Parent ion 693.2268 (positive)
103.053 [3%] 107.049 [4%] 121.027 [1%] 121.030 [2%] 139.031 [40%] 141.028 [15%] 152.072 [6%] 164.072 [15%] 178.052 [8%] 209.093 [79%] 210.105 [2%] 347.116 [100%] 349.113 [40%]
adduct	[2M+H]+
formula	C18H19ClN2O3
groups	amide; benzene ring; aryl chloride
smiles	CNC(=O)c1ccc(OCC(=O)NC(C)c2ccccc2Cl)cc1
instrument	Bruker timsTOF Pro 2
collision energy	20/40/60 eV combined
ccs	246.5
